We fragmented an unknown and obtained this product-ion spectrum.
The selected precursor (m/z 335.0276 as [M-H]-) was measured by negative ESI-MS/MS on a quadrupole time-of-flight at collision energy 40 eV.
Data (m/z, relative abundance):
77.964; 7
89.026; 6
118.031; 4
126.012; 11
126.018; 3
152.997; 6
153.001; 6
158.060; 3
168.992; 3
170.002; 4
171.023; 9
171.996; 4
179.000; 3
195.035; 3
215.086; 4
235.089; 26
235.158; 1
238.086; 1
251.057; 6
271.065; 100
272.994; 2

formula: C12H14ClFN2O4S
name: 2-chloro-4-[2-(fluoromethyl)morpholine-4-carbonyl]benzene-1-sulfonamide
smiles: NS(=O)(=O)c1ccc(C(=O)N2CCOC(CF)C2)cc1Cl
